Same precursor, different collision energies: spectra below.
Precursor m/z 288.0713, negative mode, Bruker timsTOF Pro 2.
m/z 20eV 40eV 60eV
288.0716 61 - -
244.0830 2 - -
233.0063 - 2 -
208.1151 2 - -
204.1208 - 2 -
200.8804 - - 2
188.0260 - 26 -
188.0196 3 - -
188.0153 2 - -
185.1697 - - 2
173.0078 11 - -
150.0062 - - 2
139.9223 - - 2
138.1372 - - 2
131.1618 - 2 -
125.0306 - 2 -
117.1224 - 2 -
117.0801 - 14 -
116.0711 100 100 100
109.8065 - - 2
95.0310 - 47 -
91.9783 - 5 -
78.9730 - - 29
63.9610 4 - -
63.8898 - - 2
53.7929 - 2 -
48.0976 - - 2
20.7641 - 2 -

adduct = [M-H]-
formula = C12H16FNO4S
smiles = CC(C)C(NS(=O)(=O)Cc1ccc(F)cc1)C(=O)O
